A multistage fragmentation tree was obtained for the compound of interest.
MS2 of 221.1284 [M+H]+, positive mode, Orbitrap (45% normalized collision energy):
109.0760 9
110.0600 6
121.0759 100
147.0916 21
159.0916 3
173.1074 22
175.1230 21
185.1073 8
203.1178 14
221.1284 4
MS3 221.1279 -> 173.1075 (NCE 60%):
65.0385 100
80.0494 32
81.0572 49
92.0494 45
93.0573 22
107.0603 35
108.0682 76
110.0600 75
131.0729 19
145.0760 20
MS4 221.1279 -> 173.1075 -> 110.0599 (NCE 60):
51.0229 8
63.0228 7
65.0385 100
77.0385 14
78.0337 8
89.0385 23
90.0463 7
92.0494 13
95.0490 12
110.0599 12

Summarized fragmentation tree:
C12H17N2O2+ -(CH4O2)-> C11H13N2+
Formula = C12H16N2O2
Smiles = Cc1ccc(N2CCC(C(=O)O)CC2)nc1
